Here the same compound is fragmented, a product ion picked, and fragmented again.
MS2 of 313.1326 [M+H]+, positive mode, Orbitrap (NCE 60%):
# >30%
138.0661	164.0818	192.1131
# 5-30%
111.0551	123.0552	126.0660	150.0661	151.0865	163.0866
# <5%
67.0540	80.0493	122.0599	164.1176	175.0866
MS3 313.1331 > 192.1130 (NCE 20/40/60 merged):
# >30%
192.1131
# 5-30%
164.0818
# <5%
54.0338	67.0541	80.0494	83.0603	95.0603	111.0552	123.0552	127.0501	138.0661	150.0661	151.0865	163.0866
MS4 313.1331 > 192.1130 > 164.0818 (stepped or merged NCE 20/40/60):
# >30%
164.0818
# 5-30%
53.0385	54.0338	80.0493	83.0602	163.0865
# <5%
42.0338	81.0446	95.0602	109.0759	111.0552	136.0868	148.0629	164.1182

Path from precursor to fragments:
C13H21N4O3S+ -(C3H7NO2S)-> C10H14N3O+ -(C2H4)-> C8H10N3O+
formula: C13H20N4O3S
smiles: Cn1ccnc(N2CCCC(NS(=O)(=O)C3CC3)C2)c1=O
